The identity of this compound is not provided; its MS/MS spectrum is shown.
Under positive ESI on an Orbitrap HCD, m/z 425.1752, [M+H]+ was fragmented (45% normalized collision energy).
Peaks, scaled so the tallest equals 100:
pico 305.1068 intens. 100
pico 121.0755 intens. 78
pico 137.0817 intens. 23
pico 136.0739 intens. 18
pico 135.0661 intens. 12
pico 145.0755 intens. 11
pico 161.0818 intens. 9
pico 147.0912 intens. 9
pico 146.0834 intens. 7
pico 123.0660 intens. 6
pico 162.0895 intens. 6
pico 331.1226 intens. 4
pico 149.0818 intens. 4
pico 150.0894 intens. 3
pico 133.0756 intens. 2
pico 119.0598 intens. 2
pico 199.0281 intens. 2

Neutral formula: C21H24N6O2S
Give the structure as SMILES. CCc1ccc(S(=O)(=O)c2cnc(N3CCN(c4ccccn4)CC3)nc2N)cc1
What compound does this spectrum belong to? 5-(4-ETHYLBENZENESULFONYL)-2-[4-(PYRIDIN-2-YL)PIPERAZIN-1-YL]PYRIMIDIN-4-AMINE
